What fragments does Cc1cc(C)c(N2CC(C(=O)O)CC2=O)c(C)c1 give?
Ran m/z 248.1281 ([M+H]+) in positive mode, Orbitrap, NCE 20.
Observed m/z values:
119.0856 47 C9H11+
148.1121 240 C10H14N+
202.1230 21 C13H16NO+
248.1282 999 C14H18NO3+
